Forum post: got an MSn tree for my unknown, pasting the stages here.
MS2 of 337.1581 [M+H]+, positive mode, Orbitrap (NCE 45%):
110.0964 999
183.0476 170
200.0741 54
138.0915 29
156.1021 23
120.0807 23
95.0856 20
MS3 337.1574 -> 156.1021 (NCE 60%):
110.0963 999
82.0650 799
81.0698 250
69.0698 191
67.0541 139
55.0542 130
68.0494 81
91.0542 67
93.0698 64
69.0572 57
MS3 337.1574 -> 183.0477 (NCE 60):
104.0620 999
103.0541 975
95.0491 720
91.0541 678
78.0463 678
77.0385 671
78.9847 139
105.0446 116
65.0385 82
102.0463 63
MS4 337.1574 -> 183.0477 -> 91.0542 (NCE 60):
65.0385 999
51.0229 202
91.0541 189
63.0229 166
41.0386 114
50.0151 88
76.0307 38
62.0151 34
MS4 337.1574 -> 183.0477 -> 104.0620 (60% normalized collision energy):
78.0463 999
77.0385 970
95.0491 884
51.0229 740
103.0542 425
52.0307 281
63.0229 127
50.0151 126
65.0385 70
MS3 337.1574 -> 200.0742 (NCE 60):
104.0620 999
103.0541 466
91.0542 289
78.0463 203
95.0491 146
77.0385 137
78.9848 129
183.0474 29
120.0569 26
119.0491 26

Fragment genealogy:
C17H25N2O3S+ -(C8H14N2O)-> C9H11O2S+ -(C2H4O2S)-> C7H7+
C17H25N2O3S+ -(C8H14N2O)-> C9H11O2S+ -(CH3O2S)-> C8H8+
C17H25N2O3S+ -(C8H11NO)-> C9H14NO2S+
Q: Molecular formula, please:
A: C17H24N2O3S
Q: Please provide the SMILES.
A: CS(=O)(=O)c1ccccc1CCNC(=O)C12CCCC1NCC2
